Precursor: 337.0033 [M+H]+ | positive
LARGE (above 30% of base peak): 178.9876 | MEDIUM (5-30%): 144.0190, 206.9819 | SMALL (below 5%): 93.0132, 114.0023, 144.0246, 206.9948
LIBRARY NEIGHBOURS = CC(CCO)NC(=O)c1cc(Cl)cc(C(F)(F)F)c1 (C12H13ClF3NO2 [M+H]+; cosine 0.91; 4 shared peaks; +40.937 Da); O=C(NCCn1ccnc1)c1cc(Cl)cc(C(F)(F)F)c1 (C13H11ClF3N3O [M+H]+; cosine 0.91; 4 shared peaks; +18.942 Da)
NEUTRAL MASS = 335.9947
FORMULA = C12H8ClF3N2O2S
SMILES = O=C(NCc1csc(=O)[nH]1)c1ccc(Cl)c(C(F)(F)F)c1
INSTRUMENT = Bruker timsTOF Pro 2
COLLISION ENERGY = 60 eV
CCS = 175.4
